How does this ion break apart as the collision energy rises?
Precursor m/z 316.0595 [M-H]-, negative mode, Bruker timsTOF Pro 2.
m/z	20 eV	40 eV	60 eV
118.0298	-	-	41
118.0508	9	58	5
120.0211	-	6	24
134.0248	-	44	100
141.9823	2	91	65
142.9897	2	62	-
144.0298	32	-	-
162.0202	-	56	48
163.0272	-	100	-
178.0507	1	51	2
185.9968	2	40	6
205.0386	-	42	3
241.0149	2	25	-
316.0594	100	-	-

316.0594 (C13H15ClNO6-) dominates at low energy and 134.0248 (C7H4NO2-) at high energy.
For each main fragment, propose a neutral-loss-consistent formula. 205.0386 C10H7NO4-; 185.9968 C7H5ClNO3-; 178.0507 C9H8NO3-; 163.0272 C8H5NO3-; 162.0202 C8H4NO3-; 144.0298 C5H6NO4-; 142.9897 C6H4ClO2-; 141.9823 C6H3ClO2-. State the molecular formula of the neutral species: C13H16ClNO6. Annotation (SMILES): CCOc1cc(C(=O)NCC(C)(O)C(=O)O)cc(Cl)c1O. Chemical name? 3-[(3-chloro-5-ethoxy-4-hydroxyphenyl)formamido]-2-hydroxy-2-methylpropanoic acid.
